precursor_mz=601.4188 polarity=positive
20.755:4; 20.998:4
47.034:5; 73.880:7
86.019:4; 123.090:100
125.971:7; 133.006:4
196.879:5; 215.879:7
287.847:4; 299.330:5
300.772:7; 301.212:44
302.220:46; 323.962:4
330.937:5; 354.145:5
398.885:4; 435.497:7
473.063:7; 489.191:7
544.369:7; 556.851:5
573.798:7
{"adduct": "[2M+H]+", "formula": "C16H24N6", "rdbe": "8", "groups": "secondary amine, piperidine, pyrazole", "smiles": "Cc1nn(C)c(C)c1CNC1CCCN(c2cccnn2)C1", "name": "1-(pyridazin-3-yl)-N-[(1,3,5-trimethyl-1H-pyrazol-4-yl)methyl]piperidin-3-amine", "instrument": "Bruker timsTOF Pro 2", "collision_energy": "40 eV", "ccs": "242.0"}
